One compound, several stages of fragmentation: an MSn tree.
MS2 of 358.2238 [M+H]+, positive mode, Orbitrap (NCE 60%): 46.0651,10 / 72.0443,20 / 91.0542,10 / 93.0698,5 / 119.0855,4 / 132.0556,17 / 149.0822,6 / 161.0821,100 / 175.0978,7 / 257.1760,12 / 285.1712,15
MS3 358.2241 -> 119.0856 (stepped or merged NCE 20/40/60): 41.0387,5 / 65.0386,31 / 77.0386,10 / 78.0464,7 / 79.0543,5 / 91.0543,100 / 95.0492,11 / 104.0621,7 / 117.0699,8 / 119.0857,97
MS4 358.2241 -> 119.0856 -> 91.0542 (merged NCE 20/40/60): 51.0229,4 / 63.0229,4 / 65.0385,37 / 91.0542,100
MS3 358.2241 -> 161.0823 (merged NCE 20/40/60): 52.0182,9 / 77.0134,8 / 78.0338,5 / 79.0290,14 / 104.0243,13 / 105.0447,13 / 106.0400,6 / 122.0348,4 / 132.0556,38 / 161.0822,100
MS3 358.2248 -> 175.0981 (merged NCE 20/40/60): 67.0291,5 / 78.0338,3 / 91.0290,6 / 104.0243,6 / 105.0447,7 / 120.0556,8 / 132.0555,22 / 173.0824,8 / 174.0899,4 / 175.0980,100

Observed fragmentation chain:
C19H28N5O2+ -(C10H17N5O2)-> C9H11+ -(C2H4)-> C7H7+
C19H28N5O2+ -(C11H19NO2)-> C8H9N4+
C19H28N5O2+ -(C10H17NO2)-> C9H11N4+
FORMULA: C19H27N5O2
SMILES: CCc1nc(C#N)cc(N2CCC(C3CCC(C(=O)N(C)C)O3)CC2)n1
